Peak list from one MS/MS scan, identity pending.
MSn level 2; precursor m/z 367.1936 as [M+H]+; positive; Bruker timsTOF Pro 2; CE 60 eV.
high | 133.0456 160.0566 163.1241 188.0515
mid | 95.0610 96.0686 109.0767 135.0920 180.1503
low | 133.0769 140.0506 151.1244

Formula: C21H23FN4O
Name: 1-[4-(4-fluorophenyl)-1H-pyrrole-3-carbonyl]-4-[(1-methyl-1H-imidazol-2-yl)methyl]piperidine
Smiles: c1cn(C)c(CC2CCN(C(=O)c3c[nH]cc3-c3ccc(F)cc3)CC2)n1
